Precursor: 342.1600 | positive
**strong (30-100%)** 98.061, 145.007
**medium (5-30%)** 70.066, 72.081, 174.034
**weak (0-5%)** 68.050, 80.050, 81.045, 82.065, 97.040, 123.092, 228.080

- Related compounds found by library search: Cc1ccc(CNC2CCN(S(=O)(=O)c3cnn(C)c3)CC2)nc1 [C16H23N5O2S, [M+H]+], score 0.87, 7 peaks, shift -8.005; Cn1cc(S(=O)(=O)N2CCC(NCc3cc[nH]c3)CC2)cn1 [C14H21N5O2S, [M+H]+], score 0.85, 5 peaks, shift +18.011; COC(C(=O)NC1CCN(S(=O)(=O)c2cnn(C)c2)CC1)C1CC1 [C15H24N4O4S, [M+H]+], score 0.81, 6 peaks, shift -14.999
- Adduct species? [M+H]+
- Neutral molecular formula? C14H23N5O3S
- Enter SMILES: C=CCN(C)C(=O)NC1CCN(S(=O)(=O)c2cnn(C)c2)CC1
- Compound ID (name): 3-methyl-1-{1-[(1-methyl-1H-pyrazol-4-yl)sulfonyl]piperidin-4-yl}-3-(prop-2-en-1-yl)urea
- Instrument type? Bruker timsTOF Pro 2
- Energy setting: 40 eV
- CCS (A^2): 178.6
